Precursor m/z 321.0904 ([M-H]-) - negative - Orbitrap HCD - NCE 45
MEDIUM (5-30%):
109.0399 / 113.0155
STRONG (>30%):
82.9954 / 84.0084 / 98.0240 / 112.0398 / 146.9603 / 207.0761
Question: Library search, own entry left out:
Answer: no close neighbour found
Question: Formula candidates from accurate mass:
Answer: C10H18F4N2O3S (+0.8 ppm), C13H20FO6P (-1.5 ppm), C15H21ClF2OS (+2.2 ppm), C15H18N2O4S (-3.3 ppm), C13H17F3N2O2S (+4.3 ppm); 35 CHNOPSFCl formulas within 5 ppm
Question: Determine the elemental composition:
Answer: C15H18N2O4S
Question: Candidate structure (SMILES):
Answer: O=C(CN1C(=O)CCC1=O)NC1(c2cccs2)CCOCC1
